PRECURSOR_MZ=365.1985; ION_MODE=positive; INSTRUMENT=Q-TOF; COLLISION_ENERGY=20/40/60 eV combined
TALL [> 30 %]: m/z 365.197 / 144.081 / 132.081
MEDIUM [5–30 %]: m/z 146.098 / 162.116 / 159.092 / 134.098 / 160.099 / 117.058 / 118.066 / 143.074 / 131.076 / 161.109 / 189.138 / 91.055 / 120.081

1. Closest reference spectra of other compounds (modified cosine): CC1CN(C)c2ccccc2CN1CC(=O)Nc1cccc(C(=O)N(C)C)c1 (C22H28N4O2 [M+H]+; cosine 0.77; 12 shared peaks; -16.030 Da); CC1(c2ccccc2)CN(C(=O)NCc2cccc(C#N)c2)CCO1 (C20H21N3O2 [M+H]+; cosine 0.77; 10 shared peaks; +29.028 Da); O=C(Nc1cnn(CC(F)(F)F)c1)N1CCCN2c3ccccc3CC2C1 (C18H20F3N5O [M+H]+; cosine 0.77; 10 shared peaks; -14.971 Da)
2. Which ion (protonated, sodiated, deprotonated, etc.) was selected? [M+H-CH3OH]+
3. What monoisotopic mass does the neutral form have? 396.2161
4. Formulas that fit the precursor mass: C16H34Cl2N6O (+0.8 ppm), C16H30F2N4O5 (-2.5 ppm), C22H28N4O3 (+3.3 ppm), C16H29N8O2P (+5.9 ppm), C16H33ClN4O5 (+8.8 ppm); 61 CHNOPSFCl formulas within 10 ppm
5. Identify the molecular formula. C22H28N4O3
6. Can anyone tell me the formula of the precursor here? C21H25N4O2+
7. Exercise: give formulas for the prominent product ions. 162.116 C10H14N2+, 144.081 C10H10N+, 132.081 C9H10N+
8. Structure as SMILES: CCN(Cc1c[nH]c2ccccc12)C(=O)C1CCOC1c1cnn(CCOC)c1
